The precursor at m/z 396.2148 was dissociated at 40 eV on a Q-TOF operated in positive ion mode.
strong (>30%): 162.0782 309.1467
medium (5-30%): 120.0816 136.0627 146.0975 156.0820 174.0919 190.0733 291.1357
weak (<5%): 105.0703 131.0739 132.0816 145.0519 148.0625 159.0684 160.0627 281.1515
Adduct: [M+H]+
Formula: C20H25N7O2
Smiles: Cc1ccc(CN2CCOCC2)cc1NC(=O)C(C)n1cnc2c(N)ncnc21
